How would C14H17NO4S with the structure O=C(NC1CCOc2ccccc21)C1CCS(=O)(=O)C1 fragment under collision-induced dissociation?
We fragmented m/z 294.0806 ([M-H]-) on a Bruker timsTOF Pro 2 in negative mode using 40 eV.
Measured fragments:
- BIG PEAKS (30-100%): 90.988 [C2H3O2S-],93.035 [C6H5O-],120.047 [C7H6NO-]
- MID-SIZE PEAKS (5-30%): 92.026 [C6H4O-],159.082 [C11H11O-],202.088 [C12H12NO2-]
CCS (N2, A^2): 178.0
